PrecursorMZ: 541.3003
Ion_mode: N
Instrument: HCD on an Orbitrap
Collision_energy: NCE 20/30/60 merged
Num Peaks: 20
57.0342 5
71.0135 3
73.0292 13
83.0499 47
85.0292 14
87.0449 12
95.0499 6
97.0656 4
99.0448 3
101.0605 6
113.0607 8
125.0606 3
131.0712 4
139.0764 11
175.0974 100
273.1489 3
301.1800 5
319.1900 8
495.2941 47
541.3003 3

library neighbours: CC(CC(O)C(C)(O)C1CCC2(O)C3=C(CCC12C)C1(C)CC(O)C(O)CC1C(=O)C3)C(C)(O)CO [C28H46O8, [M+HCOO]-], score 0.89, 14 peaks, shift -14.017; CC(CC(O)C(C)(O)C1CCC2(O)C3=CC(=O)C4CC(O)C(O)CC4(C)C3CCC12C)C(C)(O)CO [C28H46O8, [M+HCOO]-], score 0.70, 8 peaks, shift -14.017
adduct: [M+HCOO]-
neutral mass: 496.3036
candidate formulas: C24H36N10O2 (-0.3 ppm), C17H41F4N8O2P (-1.1 ppm), C19H36F4N10O (+2.3 ppm), C27H44O8 (-3.1 ppm), C23H49ClN4OS2 (-3.1 ppm); 60 CHNOPSFCl formulas within 5 ppm
formula: C27H44O8
fragments: 495.2941 C27H43O8-; 175.0974 C8H15O4-; 85.0292 C4H5O2-; 83.0499 C5H7O-; 73.0292 C3H5O2-
